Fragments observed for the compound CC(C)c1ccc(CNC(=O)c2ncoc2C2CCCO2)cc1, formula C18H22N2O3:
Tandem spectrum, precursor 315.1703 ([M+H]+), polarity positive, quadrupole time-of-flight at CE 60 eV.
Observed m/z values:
77.039 (12, C6H5+), 91.055 (41, C7H7+), 103.055 (11, C8H7+), 105.070 (100, C8H9+), 115.055 (14, C9H7+), 117.070 (56, C9H9+), 118.078 (36, C9H10+), 133.102 (24, C10H13+)
CCS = 181.0
